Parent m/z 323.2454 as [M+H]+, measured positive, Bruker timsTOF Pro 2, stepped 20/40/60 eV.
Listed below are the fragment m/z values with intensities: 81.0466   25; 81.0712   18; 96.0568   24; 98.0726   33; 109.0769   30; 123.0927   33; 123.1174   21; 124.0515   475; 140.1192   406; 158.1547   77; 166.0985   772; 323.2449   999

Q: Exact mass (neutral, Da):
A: 322.2369
Q: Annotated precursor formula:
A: C17H31N4O2+
Q: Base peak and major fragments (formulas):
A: 166.0985 C8H12N3O+; 158.1547 C9H20NO+; 140.1192 C7H14N3+; 124.0515 C5H6N3O+; 98.0726 C4H8N3+
Q: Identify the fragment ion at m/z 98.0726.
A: C4H8N3+
Q: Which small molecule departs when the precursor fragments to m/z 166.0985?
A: C9H19NO
Q: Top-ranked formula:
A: C17H30N4O2
Q: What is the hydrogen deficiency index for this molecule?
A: 5
Q: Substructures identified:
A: urea, pyrazole
Q: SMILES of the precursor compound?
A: c1c(NC(=O)NCC(C)(C)C2CCOCC2)c(C(C)C)nn1C
